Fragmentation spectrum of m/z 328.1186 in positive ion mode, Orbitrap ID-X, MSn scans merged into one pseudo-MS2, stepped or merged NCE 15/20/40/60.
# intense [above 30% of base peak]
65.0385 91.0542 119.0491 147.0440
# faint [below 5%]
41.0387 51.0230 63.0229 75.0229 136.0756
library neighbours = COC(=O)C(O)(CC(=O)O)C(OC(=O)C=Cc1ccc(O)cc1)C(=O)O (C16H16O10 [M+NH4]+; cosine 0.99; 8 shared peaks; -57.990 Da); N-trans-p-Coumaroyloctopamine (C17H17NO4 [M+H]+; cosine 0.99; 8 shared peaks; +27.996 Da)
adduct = [M+H]+
formula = C18H17NO5
rdbe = 11
class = Amino acids, peptides, and analogues
groups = carboxylic acid; amide; phenol; benzene ring
smiles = O=C(C=Cc1ccc(O)cc1)NC(Cc1ccc(O)cc1)C(=O)O
name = (2S)-3-(4-hydroxyphenyl)-2-[3-(4-hydroxyphenyl)prop-2-enamido]propanoic acid
reported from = Theobroma cacao, Allium atroviolaceum
